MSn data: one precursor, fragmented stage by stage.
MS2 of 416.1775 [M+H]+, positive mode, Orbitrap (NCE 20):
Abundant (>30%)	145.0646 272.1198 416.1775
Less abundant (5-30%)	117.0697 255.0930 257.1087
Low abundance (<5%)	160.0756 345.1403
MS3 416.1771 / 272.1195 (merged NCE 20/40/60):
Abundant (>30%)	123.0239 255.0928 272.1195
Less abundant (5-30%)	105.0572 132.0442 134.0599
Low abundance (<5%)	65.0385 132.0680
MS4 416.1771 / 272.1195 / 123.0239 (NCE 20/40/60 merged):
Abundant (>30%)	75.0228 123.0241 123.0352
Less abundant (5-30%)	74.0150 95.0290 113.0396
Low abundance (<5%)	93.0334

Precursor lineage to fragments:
C25H23FN3O2+, minus C10H8O gives C15H15FN3O+, minus C8H11N3 gives C7H4FO+
Question: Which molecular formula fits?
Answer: C25H22FN3O2
Question: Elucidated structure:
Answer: CC(=NNC(=O)C1CC1c1ccccc1)c1cccc(NC(=O)c2ccccc2F)c1
Question: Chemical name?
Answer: 2-fluoro-N-(3-{N-[(2-phenylcyclopropyl)carbonyl]ethanehydrazonoyl}phenyl)benzamide
